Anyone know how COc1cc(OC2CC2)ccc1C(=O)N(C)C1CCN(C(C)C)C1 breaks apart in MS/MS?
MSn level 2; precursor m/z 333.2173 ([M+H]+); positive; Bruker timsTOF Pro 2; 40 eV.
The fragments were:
m/e | I | ion
103.0548 | 0.12 | C8H7+
105.0706 | 0.04 | C8H9+
121.0651 | 0.03 | C8H9O+
131.0498 | 0.06 | C9H7O+
135.0810 | 0.13 | C9H11O+
149.0602 | 0.16 | C9H9O2+
151.0394 | 0.26 | C8H7O3+
163.0758 | 0.12 | C10H11O2+
191.0708 | 1.00 | C11H11O3+
CCS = 186.7
